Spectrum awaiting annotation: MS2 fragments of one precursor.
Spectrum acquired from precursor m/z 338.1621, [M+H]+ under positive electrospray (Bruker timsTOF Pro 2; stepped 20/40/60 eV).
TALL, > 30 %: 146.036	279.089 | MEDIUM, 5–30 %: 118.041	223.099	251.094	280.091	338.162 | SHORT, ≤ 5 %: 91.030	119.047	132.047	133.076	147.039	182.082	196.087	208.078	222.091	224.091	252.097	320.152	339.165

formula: C18H19N5O2
smiles: Cc1ccc(NC(=O)c2cn3cccnc3n2)cc1C(=O)NC(C)C
